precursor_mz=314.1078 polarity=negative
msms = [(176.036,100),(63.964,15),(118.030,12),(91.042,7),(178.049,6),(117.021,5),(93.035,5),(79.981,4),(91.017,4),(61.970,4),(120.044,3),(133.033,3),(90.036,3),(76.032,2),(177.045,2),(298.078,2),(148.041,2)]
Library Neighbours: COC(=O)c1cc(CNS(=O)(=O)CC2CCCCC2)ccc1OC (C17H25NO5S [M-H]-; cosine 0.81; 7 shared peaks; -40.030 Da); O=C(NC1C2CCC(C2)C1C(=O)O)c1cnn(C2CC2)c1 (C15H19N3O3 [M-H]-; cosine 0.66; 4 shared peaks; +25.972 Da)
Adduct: [M-H]-
Candidate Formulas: C14H21NO5S (+3.3 ppm), C12H24ClFNO3P (-4.9 ppm), C10H23FN3O3PS (-9.8 ppm); 40 CHNOPSFCl formulas within 10 ppm
Formula: C14H21NO5S
Fragments: 178.049 C9H8NO3-, 176.036 C9H6NO3-, 79.981 H2NO2S-, 63.964 O2S-, 61.970 NOS-
Smiles: CCCCS(=O)(=O)NCc1ccc(OC)c(C(=O)OC)c1
Name: methyl 5-[(butane-1-sulfonamido)methyl]-2-methoxybenzoate
Instrument: Bruker timsTOF Pro 2
Collision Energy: 60 eV
Ccs: 181.3
